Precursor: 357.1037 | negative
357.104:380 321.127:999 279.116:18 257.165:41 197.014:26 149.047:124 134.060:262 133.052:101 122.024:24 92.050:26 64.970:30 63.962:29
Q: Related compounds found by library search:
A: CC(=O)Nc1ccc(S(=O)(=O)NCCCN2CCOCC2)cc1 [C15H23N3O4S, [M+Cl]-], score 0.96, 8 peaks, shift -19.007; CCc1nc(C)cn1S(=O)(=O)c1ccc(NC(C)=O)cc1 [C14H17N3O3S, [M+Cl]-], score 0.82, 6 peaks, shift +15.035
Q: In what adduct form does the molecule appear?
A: [M+Cl]-
Q: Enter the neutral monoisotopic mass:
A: 322.1351
Q: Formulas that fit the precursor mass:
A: C16H22N2O3S (-2.5 ppm), C10H21F3N2O6 (-2.7 ppm), C24H18O (-4.6 ppm); 23 CHNOPSFCl formulas within 5 ppm
Q: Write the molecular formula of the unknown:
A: C16H22N2O3S
Q: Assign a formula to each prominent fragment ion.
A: 321.127 C16H21N2O3S-, 134.060 C8H8NO-
Q: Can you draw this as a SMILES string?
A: CC(=O)Nc1ccc(S(=O)(=O)NCC2CC3CCC2C3)cc1
Q: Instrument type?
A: Orbitrap ID-X
Q: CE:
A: NCE 15/20/60 merged
